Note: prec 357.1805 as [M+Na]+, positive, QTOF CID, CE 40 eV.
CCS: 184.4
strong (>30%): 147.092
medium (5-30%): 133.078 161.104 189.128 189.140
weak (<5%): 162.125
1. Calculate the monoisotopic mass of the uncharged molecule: 334.1906
2. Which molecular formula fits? C19H22N6
3. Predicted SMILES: CC1CCN(C)c2ccccc2N1Cc1nnnn1-c1ccccc1
